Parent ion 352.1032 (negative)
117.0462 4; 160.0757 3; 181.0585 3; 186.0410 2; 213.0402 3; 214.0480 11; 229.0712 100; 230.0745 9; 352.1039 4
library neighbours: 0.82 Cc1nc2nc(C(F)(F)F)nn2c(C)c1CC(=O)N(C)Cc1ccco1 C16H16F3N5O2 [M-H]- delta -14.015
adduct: [M-H]-
candidate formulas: C15H14F3N5O2 (+1.5 ppm), C8H22F2N5O4PS (+1.9 ppm), C10H21F2NO10 (-8.1 ppm), C10H12F5N9 (-8.8 ppm); 84 CHNOPSFCl formulas within 10 ppm
formula: C15H14F3N5O2
fragments: 229.0712 C9H8F3N4-
groups: amide, furan, pyrimidine, trifluoromethyl
smiles: Cc1nc2nc(C(F)(F)F)nn2c(C)c1CC(=O)NCc1ccco1
instrument: Bruker timsTOF Pro 2
collision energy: 20/40/60 eV combined
ccs: 175.6
